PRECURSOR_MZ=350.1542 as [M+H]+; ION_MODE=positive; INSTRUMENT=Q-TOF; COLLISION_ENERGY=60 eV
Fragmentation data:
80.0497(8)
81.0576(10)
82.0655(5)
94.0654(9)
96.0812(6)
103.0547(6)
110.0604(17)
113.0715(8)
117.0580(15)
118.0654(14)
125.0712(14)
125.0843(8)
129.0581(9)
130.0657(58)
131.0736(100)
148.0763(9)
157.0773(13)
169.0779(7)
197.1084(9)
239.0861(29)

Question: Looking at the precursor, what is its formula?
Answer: C17H24N3O3S+
Question: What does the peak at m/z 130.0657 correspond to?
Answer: C9H8N+
Question: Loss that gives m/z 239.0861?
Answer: C6H9NO
Question: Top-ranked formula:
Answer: C17H23N3O3S
Question: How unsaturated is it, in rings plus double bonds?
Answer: 8
Question: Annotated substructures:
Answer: aniline nitrogen; sulfonamide; benzene ring
Question: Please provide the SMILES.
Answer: CCNS(=O)(=O)c1ccc2c(c1)N(Cc1ncc(C(C)C)o1)CC2
